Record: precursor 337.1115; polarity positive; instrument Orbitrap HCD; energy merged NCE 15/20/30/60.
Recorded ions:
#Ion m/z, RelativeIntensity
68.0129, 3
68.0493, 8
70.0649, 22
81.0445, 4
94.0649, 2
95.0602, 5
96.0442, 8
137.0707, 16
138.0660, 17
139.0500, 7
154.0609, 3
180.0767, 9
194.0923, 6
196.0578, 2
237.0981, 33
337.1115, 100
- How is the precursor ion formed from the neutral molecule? [M+H]+
- Enter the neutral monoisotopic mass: 336.1045
- Formula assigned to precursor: C12H16F3N4O4+
- Formula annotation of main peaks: 237.0981 C10H13N4O3+, 194.0923 C9H12N3O2+, 180.0767 C8H10N3O2+, 139.0500 C6H7N2O2+, 138.0660 C6H8N3O+, 96.0442 C5H6NO+, 70.0649 C4H8N+, 68.0493 C4H6N+
- Label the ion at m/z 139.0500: C6H7N2O2+
- Loss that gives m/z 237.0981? C2H3F3O
- Class-specific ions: 70.0649 = pyrrolinium (proline/pyrrolidine immonium)
- Deduce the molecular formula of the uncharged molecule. C12H15F3N4O4
- What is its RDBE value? 6
- Substructures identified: carbamate, pyrrolidine, pyrimidine, trifluoromethyl
- Which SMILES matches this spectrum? Cn1c(=O)cc(N2CCC(NC(=O)OCC(F)(F)F)C2)[nH]c1=O
